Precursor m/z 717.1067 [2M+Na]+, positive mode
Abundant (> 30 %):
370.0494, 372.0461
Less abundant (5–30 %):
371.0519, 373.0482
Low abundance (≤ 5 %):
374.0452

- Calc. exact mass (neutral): 347.0594
- Identify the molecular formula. C14H18ClNO5S
- Instrument: Bruker timsTOF Pro 2
- Energy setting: 40 eV
- CCS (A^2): 256.9
